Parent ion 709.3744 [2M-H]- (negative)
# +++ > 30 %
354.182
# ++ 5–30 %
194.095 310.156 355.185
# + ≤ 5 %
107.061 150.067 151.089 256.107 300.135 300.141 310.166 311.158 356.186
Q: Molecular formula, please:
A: C20H25N3O3
Q: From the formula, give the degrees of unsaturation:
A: 10
Q: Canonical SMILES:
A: CC1Cc2c(C(=O)NCc3ccccc3OC3CCC3)n[nH]c2C(C)O1
Q: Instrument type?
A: Bruker timsTOF Pro 2
Q: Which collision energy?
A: 20/40/60 eV combined
Q: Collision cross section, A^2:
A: 262.8
